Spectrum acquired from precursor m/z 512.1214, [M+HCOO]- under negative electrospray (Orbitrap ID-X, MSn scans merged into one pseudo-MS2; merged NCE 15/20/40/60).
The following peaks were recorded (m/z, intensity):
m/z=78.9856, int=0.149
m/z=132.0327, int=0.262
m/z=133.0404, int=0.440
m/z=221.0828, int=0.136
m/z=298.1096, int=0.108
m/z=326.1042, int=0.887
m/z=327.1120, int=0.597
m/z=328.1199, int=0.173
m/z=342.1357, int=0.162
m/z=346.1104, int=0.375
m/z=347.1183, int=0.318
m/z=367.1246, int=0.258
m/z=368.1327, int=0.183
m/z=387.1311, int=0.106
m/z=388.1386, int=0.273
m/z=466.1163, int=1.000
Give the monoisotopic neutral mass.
467.1239
Precursor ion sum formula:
C21H21F3N5O5S-
Fragmentation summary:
466.1163 C20H19F3N5O3S-, 388.1386 C19H17F3N5O-, 368.1327 C19H16F2N5O-, 346.1104 C19H13FN5O-, 78.9856 CH3O2S-
Label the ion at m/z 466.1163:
C20H19F3N5O3S-
Characteristic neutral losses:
CH2O2 (formic acid from the adduct) to 466.1163
Neutral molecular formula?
C20H20F3N5O3S
Equivalents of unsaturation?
12
Substructure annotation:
phenol, aniline nitrogen, sulfonamide, benzene ring, pyrimidine, trifluoromethyl
Compound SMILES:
CN(c1cccc(CNc2nc(Nc3ccc(O)cc3)ncc2C(F)(F)F)c1)S(C)(=O)=O
